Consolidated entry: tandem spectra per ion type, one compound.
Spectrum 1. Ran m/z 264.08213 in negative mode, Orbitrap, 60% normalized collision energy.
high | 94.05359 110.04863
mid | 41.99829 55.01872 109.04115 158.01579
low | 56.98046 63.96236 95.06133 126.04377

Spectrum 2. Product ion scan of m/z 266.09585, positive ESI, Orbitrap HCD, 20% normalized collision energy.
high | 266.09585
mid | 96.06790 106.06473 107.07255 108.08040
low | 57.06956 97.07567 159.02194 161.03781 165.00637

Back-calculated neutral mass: 265.0894 from 264.08213 as [M-H]-, 265.0886 from 266.09585 as [M+H]+.
FORMULA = C12H15N3O2S
FRAGMENTS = from the [M+H]+ precursor, 159.02194 C5H7N2O2S+, 108.08040 C7H10N+, 107.07255 C7H9N+, 106.06473 C7H8N+, 96.06790 C5H8N2+
SMILES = Cc1n[nH]c(C)c1S(=O)(=O)N(C)c1ccccc1
